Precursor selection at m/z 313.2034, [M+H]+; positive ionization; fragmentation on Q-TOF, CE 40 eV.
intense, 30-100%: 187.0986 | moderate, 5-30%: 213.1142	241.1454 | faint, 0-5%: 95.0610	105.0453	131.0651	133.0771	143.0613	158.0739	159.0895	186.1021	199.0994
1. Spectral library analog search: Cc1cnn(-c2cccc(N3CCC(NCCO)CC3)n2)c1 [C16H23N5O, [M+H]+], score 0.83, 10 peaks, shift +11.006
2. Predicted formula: C18H24N4O
3. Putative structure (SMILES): Cc1cnn(-c2cccc(N3CCC(OC4CCC4)CC3)n2)c1
